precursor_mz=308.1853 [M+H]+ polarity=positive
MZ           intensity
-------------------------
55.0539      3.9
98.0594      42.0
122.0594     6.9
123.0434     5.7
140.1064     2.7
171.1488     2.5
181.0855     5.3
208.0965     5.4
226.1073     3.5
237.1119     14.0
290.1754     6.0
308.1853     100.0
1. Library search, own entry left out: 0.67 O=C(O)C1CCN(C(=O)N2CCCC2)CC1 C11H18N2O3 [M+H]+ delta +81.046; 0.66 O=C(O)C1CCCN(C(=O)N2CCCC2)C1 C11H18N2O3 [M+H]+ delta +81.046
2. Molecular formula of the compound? C17H25NO4
3. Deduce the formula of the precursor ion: C17H26NO4+
4. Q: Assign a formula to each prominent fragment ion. 290.1754 C17H24NO3+; 237.1119 C13H17O4+; 98.0594 C5H8NO+
5. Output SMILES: CCOc1cc(C(=O)N2CCCC2)cc(OCC)c1OCC
6. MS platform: Orbitrap ID-X
7. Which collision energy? NCE 20
